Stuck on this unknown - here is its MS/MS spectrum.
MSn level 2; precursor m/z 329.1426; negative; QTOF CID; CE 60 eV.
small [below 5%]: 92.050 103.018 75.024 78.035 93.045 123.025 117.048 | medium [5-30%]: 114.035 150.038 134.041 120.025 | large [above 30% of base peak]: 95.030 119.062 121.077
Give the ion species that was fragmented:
[M-H]-
Top-ranked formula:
C17H19FN4O2
Proposed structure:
O=C(CNC(=O)c1ccc(F)cc1)NCc1cc2n(n1)CCCC2
Putative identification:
2-[(4-fluorophenyl)formamido]-N-({4H,5H,6H,7H-pyrazolo[1,5-a]pyridin-2-yl}methyl)acetamide
